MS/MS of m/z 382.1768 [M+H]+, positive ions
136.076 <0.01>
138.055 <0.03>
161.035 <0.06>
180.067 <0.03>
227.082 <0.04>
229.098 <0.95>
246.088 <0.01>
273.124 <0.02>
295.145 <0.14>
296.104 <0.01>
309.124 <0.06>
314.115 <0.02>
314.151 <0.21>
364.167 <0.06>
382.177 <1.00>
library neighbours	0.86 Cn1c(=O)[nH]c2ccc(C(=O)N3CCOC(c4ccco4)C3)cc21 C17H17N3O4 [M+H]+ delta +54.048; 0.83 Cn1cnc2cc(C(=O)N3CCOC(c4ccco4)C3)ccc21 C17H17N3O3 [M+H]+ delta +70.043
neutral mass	381.1689
formula	C21H23N3O4
precursor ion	C21H24N3O4+
smiles	O=C(c1ccc2c(c1)[nH]c(=O)n2C1CCCC1)N1CCOC(c2ccco2)C1
name	1-cyclopentyl-5-[2-(furan-2-yl)morpholine-4-carbonyl]-2,3-dihydro-1H-1,3-benzodiazol-2-one
instrument	Bruker timsTOF Pro 2
collision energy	20 eV
ccs	196.9
